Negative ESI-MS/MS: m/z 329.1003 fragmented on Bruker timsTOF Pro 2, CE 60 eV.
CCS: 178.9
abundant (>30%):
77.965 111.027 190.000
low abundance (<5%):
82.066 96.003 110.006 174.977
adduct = [M-H]-
neutral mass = 330.1072
precursor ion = C14H21N2O3S2-
fragments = 190.000 C6H8NO2S2-, 111.027 C6H7S-, 77.965 NO2S-
formula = C14H22N2O3S2
smiles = CCc1ccc(S(=O)(=O)NC(C)C(=O)NC2CCCC2)s1
name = N-cyclopentyl-2-(5-ethylthiophene-2-sulfonamido)propanamide
